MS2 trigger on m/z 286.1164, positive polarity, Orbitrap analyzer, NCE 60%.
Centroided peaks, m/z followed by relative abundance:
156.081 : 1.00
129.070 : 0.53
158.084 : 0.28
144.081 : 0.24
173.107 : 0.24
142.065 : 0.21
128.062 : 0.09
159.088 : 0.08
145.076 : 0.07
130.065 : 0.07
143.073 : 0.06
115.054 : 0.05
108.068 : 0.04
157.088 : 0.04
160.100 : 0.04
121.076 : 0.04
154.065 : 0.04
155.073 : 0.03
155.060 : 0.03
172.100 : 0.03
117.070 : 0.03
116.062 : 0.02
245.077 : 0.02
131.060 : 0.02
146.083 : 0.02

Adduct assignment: [M+H]+. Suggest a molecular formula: C13H14F3N3O. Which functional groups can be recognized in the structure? amide, aniline nitrogen, benzene ring, piperidine, trifluoromethyl. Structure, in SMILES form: C12CC(CN(C(=O)C(F)(F)F)C1)c1cc(N)c(N)cc12.
